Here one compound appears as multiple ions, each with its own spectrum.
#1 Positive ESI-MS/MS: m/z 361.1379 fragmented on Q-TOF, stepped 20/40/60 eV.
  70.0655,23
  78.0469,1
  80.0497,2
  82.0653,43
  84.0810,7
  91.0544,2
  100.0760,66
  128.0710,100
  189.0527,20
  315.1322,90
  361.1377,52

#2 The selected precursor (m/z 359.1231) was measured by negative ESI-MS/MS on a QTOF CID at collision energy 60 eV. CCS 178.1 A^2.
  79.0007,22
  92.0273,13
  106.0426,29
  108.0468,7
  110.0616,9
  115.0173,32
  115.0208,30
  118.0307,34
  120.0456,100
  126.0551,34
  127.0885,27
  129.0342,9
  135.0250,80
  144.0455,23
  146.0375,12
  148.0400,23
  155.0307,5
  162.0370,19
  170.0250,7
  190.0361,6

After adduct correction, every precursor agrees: 360.1306 from 361.1379 as [M+H]+; 360.1304 from 359.1231 as [M-H]-.
FORMULA	C16H19F3N2O4
FRAGMENTS	from the [M+H]+ precursor, 315.1322 C15H18F3N2O2+; 128.0710 C6H10NO2+; 100.0760 C5H10NO+; 82.0653 C5H8N+; 70.0655 C4H8N+
SMILES	O=C(CN1CCCC1C(=O)O)NCc1cccc(OCC(F)(F)F)c1
